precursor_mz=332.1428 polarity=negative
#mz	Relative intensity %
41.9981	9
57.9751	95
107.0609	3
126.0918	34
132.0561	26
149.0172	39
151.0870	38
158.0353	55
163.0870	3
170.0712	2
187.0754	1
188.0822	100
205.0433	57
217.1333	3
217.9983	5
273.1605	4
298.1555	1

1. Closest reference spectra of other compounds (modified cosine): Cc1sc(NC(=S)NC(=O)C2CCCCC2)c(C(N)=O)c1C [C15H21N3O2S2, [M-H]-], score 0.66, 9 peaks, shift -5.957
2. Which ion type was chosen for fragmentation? [M-H]-
3. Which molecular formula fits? C17H23N3O2S
4. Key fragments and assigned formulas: 205.0433 C10H9N2OS-; 151.0870 C8H11N2O-; 149.0172 C7H5N2S-; 126.0918 C7H12NO-; 57.9751 CNS-
5. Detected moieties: amide; aniline nitrogen; benzene ring
6. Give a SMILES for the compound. CCC(=O)Nc1cccc(NC(=S)NC(=O)C2CCCCC2)c1
7. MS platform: Orbitrap ID-X
8. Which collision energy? NCE 60%
